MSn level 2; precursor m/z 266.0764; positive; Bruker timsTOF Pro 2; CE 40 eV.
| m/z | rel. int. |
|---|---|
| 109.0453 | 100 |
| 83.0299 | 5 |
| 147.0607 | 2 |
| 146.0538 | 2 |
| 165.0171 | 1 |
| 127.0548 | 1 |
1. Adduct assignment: [M+H]+
2. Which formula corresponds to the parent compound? C12H12FN3OS
3. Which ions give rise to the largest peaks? 109.0453 C7H6F+
4. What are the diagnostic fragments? 109.0453 = fluorobenzyl
5. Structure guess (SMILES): N(C)(Cc1ccc(F)cc1)C(=O)c1snnc1C
